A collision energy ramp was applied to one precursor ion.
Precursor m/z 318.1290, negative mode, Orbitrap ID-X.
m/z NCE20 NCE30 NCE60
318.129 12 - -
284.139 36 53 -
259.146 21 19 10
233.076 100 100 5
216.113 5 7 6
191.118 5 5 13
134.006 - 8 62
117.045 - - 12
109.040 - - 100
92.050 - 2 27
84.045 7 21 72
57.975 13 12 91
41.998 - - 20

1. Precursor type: [M-H]-
2. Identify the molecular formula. C16H21N3O2S
3. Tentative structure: CC(C)(C)NC(=O)c1ccc(NC(=S)NC(=O)C2CC2)cc1
